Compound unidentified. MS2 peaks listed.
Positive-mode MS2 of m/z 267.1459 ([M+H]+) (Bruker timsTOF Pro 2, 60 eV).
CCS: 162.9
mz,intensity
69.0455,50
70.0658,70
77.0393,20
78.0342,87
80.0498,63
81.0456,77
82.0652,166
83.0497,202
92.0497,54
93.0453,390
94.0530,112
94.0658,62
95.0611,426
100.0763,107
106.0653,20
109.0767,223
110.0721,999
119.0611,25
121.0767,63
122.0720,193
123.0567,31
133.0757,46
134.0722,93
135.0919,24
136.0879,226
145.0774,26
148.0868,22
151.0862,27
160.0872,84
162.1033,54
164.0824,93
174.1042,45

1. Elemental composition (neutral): C12H18N4O3
2. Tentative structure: c1cnc(C)nc1NC1COCCC1NC(=O)CO
